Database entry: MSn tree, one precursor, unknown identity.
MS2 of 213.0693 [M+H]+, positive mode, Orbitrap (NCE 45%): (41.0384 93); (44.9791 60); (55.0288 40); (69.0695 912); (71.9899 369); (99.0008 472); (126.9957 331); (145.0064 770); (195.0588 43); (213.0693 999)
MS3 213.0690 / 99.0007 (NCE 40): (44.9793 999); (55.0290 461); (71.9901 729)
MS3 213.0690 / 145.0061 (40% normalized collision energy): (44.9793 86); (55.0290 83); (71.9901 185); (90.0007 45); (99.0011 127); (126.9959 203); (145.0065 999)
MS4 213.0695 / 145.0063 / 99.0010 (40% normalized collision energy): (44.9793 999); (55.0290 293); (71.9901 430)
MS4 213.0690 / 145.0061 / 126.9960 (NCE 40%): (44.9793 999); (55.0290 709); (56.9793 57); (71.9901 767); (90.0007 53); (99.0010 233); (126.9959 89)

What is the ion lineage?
C9H13N2O2S+, minus C6H10O2 gives C3H3N2S+
C9H13N2O2S+, minus C5H8 gives C4H5N2O2S+, minus CH2O2 gives C3H3N2S+
C9H13N2O2S+, minus C5H8 gives C4H5N2O2S+, minus H2O gives C4H3N2OS+
Formula: C9H12N2O2S
Smiles: O=C(O)c1csc(NC2CCCC2)n1
